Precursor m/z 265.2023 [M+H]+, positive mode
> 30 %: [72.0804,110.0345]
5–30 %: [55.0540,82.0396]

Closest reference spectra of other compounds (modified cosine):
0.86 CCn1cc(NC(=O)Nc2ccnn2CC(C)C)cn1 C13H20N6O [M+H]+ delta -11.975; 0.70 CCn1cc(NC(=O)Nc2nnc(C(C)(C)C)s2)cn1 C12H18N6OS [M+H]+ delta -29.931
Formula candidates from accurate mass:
C14H24N4O (0.0 ppm), C11H25FN4O2 (-4.3 ppm)
What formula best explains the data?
C14H24N4O
Exercise: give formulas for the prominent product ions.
110.0345 C4H4N3O+; 82.0396 C3H4N3+; 72.0804 C4H10N+; 55.0540 C4H7+
Enter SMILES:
CC(C)CC(C)n1nccc1NC(=O)N1CC(C)C1
Instrument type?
Orbitrap ID-X
Energy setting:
NCE 60
